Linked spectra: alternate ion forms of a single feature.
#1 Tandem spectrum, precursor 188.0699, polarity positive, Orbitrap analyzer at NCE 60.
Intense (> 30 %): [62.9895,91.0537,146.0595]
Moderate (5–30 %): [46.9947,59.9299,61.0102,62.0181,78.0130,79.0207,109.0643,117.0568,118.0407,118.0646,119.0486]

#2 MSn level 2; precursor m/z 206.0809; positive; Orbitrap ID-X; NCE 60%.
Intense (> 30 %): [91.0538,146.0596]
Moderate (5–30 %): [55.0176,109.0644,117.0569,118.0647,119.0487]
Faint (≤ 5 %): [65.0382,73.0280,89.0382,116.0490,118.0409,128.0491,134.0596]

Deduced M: 205.0732 from 188.0699 as [M+H-H2O]+; 205.0736 from 206.0809 as [M+H]+.
Which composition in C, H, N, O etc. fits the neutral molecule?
C11H11NO3
Which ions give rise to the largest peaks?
from the [M+H]+ precursor, 146.0596 C9H8NO+, 119.0487 C8H7O+, 118.0647 C8H8N+, 91.0538 C7H7+, 55.0176 C3H3O+
Compound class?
Organoheterocyclic compounds > Isoindoles and derivatives
Structure, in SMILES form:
O=C(O)CCN1Cc2ccccc2C1=O
